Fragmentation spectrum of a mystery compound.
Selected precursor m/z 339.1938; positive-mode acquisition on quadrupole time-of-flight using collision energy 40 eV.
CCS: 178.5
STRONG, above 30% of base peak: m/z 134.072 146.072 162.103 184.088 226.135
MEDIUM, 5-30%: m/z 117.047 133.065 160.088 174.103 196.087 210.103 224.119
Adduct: [M+H]+
Neutral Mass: 338.1855
Precursor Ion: C18H23N6O+
Formula: C18H22N6O
Rdbe: 11
Smiles: COCc1n[nH]c(C2CN(c3nc(C#N)ccc3C)CC2C2CC2)n1
